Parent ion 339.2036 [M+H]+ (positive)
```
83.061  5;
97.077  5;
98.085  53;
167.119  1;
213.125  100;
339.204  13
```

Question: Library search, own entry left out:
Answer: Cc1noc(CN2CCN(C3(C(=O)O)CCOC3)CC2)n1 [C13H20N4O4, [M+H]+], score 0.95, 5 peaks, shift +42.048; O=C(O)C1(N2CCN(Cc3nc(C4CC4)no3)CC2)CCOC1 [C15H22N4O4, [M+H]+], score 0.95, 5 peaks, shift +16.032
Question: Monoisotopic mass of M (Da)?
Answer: 338.1954
Question: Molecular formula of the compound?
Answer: C16H26N4O4
Question: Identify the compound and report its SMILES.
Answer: N1(C2(C(=O)O)CCOC2)CCN(Cc2nc(CC(C)C)no2)CC1
Question: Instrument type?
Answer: Bruker timsTOF Pro 2
Question: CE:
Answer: 20/40/60 eV combined
Question: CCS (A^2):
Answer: 180.0
